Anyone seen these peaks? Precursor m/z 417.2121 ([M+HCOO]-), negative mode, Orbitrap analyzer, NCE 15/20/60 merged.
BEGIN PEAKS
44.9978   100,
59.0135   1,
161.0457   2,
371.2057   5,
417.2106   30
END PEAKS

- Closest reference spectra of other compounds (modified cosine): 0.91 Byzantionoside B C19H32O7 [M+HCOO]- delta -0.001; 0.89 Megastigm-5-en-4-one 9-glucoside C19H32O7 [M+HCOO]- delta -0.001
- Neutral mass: 372.2148
- Formula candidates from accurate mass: C19H32O7 (-2.4 ppm), C15H29ClN8O (-3.7 ppm), C15H28N6O5 (+4.8 ppm); 28 CHNOPSFCl formulas within 5 ppm
- Suggest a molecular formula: C19H32O7
- Fragment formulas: 371.2057 C19H31O7-; 44.9978 CHO2-
- Observed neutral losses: CH2O2 (formic acid from the adduct) to 371.2057
- Write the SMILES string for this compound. CC(=O)C=CC1C(C)CC(OC2OC(CO)C(O)C(O)C2O)CC1(C)C
- Taxa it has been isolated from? Alangium premnifolium
